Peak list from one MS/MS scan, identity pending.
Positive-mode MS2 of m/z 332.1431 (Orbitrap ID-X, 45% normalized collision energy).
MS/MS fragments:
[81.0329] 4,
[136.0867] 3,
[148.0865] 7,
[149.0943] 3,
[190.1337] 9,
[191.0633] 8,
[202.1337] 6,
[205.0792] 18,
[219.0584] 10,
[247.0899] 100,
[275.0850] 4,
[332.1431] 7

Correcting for [M+H]+, the parent compound comes out at 332.1431 - 1.0073 = 331.1358 Da.
25 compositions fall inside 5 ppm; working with C17H21N3O2S (+1.1 ppm; RDBE 9).
What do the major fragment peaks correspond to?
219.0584 C11H11N2OS+, loss of C6H11NO
205.0792 C11H13N2S+, loss of C6H9NO2
191.0633 C10H11N2S+, loss of C7H11NO2
81.0329 C5H5O+, loss of C12H17N3OS
Identified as Cc1nc(C)c(C(=O)NC2CCC(Oc3ccccn3)CC2)s1 (molecular formula C17H21N3O2S).
